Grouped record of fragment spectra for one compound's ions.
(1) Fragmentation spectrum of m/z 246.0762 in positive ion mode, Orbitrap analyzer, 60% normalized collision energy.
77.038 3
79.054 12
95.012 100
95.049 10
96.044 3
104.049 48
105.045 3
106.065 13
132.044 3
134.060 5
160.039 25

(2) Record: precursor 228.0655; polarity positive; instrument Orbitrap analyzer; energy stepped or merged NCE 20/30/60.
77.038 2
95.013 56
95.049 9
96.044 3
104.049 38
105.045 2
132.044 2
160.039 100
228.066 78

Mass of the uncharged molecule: 245.0689 from 246.0762 as [M+H]+; 245.0688 from 228.0655 as [M+H-H2O]+.
formula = C13H11NO4
fragments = from the [M+H-H2O]+ precursor, 160.039 C9H6NO2+; 104.049 C7H6N+; 95.049 C6H7O+; 95.013 C5H3O2+
smiles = O=C(O)c1cccc(C)c1NC(=O)c1ccco1
